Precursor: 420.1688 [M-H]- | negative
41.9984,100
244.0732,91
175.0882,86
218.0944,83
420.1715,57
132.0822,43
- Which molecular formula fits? C22H23N5O4
- Predicted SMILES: CC1(c2ccc(CNC(=O)Nc3ccc(N4CCCC4=O)cc3)cc2)NC(=O)NC1=O
- Which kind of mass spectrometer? Orbitrap ID-X
- Energy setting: NCE 30%
